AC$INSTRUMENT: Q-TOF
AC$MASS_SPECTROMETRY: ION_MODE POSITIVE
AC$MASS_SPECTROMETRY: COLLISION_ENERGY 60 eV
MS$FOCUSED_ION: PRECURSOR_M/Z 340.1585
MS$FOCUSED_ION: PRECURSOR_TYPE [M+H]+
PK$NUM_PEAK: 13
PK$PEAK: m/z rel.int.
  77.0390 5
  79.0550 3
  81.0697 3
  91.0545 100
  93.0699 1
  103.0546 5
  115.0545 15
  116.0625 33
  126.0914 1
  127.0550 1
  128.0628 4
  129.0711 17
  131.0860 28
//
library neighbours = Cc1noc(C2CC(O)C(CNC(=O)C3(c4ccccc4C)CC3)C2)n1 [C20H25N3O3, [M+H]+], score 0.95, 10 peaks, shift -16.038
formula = C17H25NO4S
precursor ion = C17H26NO4S+
fragments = 131.0860 C10H11+; 129.0711 C10H9+; 116.0625 C9H8+; 115.0545 C9H7+; 103.0546 C8H7+; 91.0545 C7H7+; 77.0390 C6H5+
diagnostic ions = 91.0545 = benzyl/tropylium, 77.0390 = phenyl
smiles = O=S(=O)(NCC1(CCO)CCOC1)c1ccc2c(c1)CCCC2
